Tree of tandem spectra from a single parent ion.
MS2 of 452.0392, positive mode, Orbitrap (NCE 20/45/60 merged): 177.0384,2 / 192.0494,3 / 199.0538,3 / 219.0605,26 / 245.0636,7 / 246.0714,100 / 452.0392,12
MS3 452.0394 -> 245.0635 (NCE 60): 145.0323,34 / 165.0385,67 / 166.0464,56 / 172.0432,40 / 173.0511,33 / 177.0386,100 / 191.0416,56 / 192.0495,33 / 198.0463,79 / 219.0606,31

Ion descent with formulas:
C18H13ClF2N5O3S+ -(C6H6ClNO3S)-> C12H7F2N4+
Question: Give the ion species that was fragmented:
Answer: [M+H]+
Question: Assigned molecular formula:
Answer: C18H12ClF2N5O3S
Question: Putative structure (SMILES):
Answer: COc1ncc(Cl)cc1S(=O)(=O)Nc1ccc(F)c(C#Cc2cnc(N)nc2)c1F
Question: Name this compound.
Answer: GCN2iB
